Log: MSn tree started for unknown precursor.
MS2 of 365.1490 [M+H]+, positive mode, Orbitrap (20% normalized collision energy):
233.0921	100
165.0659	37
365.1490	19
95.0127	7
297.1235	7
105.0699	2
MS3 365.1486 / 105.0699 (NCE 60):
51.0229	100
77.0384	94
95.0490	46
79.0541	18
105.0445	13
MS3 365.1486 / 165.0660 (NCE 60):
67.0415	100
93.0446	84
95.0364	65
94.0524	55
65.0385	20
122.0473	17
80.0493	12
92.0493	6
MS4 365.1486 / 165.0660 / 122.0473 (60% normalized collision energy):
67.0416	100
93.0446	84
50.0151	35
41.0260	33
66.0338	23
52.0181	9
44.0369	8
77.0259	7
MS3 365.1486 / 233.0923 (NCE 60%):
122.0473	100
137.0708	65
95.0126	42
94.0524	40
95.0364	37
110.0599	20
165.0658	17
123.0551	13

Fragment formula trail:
C21H21N2O4+, minus C13H12N2O4 gives C8H9+
C21H21N2O4+, minus C13H12O2 gives C8H9N2O2+, minus C2H3O gives C6H6N2O+
C21H21N2O4+, minus C9H8O gives C12H13N2O3+
{"formula": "C21H20N2O4", "smiles": "COc1ccc(NC(=O)CCc2ccccc2)cc1NC(=O)c1ccco1"}
